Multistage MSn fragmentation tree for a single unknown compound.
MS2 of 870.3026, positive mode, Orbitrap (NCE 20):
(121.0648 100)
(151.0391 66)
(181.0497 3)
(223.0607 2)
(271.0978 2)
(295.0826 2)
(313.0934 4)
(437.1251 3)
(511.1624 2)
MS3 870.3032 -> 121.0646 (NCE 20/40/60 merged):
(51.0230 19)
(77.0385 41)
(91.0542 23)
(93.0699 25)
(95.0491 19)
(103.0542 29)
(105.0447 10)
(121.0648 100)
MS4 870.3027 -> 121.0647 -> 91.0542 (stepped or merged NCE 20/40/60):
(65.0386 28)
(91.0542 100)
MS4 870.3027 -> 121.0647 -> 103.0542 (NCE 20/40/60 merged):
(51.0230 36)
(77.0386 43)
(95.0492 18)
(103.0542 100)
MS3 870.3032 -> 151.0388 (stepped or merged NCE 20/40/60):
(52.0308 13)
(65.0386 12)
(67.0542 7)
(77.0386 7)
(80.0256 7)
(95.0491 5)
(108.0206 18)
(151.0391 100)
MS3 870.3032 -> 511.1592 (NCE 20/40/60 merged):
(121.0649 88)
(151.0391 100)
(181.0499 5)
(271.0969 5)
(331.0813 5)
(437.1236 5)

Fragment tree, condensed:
C39H52NO21+ -(C31H43NO20)-> C8H9O+ -(CH2O)-> C7H7+
C39H52NO21+ -(C31H43NO20)-> C8H9O+ -(H2O)-> C8H7+
C39H52NO21+ -(C31H45NO18)-> C8H7O3+
C39H52NO21+ -(C12H25NO11)-> C27H27O10+
Adduct	[M+NH4]+
Formula	C39H48O21
Class	Tannins / Hydrolyzable tannins
Smiles	COC(=O)C1=COC(OC2OC(CO)C(O)C(O)C2O)C(=CCOC(=O)c2ccc(OC3OC(CO)C(O)C(O)C3O)c(OC)c2)C1CC(=O)OCCc1ccc(O)cc1
